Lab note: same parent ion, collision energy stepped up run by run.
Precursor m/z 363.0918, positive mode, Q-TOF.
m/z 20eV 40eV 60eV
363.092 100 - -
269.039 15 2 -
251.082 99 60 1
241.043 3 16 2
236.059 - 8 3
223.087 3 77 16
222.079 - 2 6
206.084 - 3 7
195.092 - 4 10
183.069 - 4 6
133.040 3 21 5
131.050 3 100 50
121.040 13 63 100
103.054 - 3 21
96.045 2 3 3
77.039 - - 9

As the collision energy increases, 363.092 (C19H15N4O2S+) gives way to 121.040 (C6H5N2O+) as the dominant ion.
Q: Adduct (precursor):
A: [M+H]+
Q: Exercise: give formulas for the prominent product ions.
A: 269.039 C14H9N2O2S+; 251.082 C15H11N2O2+; 241.043 C13H9N2OS+; 223.087 C14H11N2O+; 195.092 C13H11N2+; 131.050 C9H7O+; 121.040 C6H5N2O+; 103.054 C8H7+
Q: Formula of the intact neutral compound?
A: C19H14N4O2S
Q: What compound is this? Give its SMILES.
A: O=C(Nc1ccncc1)c1oc2ccccc2c1CSc1ncccn1
